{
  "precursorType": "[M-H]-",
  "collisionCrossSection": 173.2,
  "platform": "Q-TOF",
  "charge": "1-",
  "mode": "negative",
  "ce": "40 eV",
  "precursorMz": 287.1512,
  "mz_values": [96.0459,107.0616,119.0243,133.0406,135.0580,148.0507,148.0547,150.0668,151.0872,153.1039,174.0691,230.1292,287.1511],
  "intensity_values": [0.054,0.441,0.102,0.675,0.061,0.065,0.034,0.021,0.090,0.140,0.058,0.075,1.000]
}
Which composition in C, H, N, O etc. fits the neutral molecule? C15H20N4O2
Any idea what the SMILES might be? CN1CC2C(CCCN2C(=O)c2c[nH]nc2C2CC2)C1=O
Putative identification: (4aR,7aS)-1-(3-cyclopropyl-1H-pyrazole-4-carbonyl)-6-methyl-octahydro-1H-pyrrolo[3,4-b]pyridin-5-one
